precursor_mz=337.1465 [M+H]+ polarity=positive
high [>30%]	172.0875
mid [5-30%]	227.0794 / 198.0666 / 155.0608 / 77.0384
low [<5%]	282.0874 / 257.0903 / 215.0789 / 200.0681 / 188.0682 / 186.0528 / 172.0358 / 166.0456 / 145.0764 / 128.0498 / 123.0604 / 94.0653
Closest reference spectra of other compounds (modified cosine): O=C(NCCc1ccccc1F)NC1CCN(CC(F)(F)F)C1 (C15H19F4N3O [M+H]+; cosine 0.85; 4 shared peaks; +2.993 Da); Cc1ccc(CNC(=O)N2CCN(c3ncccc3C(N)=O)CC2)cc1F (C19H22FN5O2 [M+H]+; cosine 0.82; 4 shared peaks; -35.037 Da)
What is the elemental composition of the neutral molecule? C19H17FN4O
Determine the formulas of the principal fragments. 198.0666 C11H8N3O+; 172.0875 C10H10N3+; 155.0608 C10H7N2+
Functional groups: urea; benzene ring; aryl fluoride
Q: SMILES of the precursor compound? O=C(NCCc1ccc(F)cc1)Nc1ccc(-c2ccccc2)nn1
Instrument: Bruker timsTOF Pro 2
CE: 40 eV
CCS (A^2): 178.8
